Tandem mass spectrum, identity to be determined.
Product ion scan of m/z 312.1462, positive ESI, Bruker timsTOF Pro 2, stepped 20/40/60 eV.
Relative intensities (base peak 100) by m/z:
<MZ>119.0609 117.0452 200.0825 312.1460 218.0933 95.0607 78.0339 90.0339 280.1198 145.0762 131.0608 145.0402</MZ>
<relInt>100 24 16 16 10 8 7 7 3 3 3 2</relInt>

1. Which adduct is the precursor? [M+H]+
2. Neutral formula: C16H17N5O2
3. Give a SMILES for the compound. COC1CC(c2ncc[nH]2)N(C(=O)c2ccc(C#N)c(C)n2)C1
